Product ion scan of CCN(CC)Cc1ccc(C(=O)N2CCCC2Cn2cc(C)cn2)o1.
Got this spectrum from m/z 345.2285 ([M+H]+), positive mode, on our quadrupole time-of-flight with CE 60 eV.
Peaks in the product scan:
[80.026:6]
[81.034:11] "C5H5O+"
[82.065:5] "C5H8N+"
[86.097:3] "C5H12N+"
[95.013:14] "C5H3O2+"
[95.061:6] "C5H7N2+"
[96.045:2] "C5H6NO+"
[106.066:5] "C7H8N+"
[108.021:10]
[109.029:100] "C6H5O2+"
[124.077:3] "C7H10NO+"
[134.097:3] "C9H12N+"
[162.092:6] "C10H12NO+"
[162.103:3] "C9H12N3+"
[178.087:8] "C10H12NO2+"
[192.102:18] "C11H14NO2+"
Collision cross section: 181.9
